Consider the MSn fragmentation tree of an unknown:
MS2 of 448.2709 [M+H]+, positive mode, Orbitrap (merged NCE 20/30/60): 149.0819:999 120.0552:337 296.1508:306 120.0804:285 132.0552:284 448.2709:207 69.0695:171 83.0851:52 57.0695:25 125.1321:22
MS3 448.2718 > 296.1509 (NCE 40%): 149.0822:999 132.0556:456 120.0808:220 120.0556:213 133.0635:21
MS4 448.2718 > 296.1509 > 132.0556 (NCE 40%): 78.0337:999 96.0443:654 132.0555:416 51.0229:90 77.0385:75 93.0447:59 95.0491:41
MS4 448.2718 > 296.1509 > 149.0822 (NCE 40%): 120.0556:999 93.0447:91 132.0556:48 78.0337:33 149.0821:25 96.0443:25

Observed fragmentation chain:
C26H34N5O2+ -(C10H16O)-> C16H18N5O+ -(C9H12N2O)-> C7H6N3+
C26H34N5O2+ -(C10H16O)-> C16H18N5O+ -(C9H9NO)-> C7H9N4+
- Formula: C26H33N5O2
- Proposed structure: CC(C)C1CCC(C(=O)NC(Cc2ccccc2)C(=O)NCc2nnc3ccccn23)CC1
